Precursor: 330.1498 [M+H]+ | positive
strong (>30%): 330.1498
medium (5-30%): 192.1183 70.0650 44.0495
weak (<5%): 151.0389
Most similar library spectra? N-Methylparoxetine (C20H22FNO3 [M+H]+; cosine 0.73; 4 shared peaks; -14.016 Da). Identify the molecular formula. C19H20FNO3. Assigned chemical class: Phenylpiperidines. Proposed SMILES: c12ccc(OCC3CNCCC3c3ccc(F)cc3)cc1OCO2. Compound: paroxetine. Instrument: Orbitrap ID-X. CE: NCE 20.
